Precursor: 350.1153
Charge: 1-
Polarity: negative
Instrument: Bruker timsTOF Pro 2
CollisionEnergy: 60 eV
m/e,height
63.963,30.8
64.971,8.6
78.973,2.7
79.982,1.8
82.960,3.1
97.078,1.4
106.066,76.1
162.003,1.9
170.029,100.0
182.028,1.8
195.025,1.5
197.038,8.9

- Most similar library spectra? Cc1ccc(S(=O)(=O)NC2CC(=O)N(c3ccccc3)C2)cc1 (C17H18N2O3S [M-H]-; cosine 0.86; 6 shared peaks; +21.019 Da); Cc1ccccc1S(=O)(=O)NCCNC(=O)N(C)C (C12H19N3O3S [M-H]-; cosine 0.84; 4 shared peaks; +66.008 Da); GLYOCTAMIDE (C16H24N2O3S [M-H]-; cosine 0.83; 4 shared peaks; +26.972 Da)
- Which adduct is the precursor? [M-H]-
- Which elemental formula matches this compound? C14H20F3N3O2S
- Detected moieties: tertiary amine; sulfonamide; pyridine; piperidine; trifluoromethyl
- Which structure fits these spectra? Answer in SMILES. C1CN(Cc2ccccn2)CCC1NS(=O)(=O)C(C)C(F)(F)F
